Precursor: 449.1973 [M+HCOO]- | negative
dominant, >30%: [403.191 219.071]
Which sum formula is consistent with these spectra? C19H28N6O2S
Peak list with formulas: 403.191 C19H27N6O2S-, 219.071 C10H11N4S-
NEUTRAL_LOSSES: CH2O2 (formic acid from the adduct) to 403.191
Annotated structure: c1csc2ncnc(N3CCN(C(=O)NC(CC(C)C)C(=O)N(C)C)CC3)c12
Instrument: Bruker timsTOF Pro 2
Energy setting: 20 eV
CCS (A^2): 209.8
